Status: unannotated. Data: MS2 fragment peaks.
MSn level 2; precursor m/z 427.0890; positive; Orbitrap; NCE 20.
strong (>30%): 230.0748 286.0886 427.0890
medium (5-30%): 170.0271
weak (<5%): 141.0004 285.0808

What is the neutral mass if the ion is [M+H]+? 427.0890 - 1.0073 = 426.0817 Da.
Candidates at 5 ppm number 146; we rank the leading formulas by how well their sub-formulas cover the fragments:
C16H14F3N6O3P 0.0 ppm, 100%
C12H19F5N4O3S2 -0.4 ppm, 100%
C20H18N4O3S2 -0.7 ppm, 100%
Coverage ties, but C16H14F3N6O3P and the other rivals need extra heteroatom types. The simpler C20H18N4O3S2 is right (-0.7 ppm; RDBE 14).
Here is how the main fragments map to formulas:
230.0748 C12H12N3S+, loss of C8H7NO3S
170.0271 C7H8NO2S+, loss of C13H11N3OS
141.0004 C6H5O2S+, loss of C14H14N4OS
Fragment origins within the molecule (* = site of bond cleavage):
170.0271 *CNS(=O)(=O)c1ccccc1
141.0004 *S(=O)(=O)c1ccccc1
Identity: N-({3-[3-(2-ETHYL-1,3-THIAZOL-4-YL)PHENYL]-1,2,4-OXADIAZOL-5-YL}METHYL)BENZENESULFONAMIDE, C20H18N4O3S2, structure CCc1nc(-c2cccc(-c3noc(CNS(=O)(=O)c4ccccc4)n3)c2)cs1.
